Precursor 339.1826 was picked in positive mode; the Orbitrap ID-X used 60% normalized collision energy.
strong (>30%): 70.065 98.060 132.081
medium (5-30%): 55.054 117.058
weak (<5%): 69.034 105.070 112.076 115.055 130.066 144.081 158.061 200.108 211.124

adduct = [M+H]+
candidate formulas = C11H24ClFN8O (+2.2 ppm), C15H30O6S (-2.9 ppm), C19H22N4O2 (+3.1 ppm); 19 CHNOPSFCl formulas within 5 ppm
formula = C19H22N4O2
fragments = 132.081 C9H10N+, 98.060 C5H8NO+, 70.065 C4H8N+
smiles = CC(=O)N1CCC(C(=O)N2CC(n3cccn3)Cc3ccccc32)C1
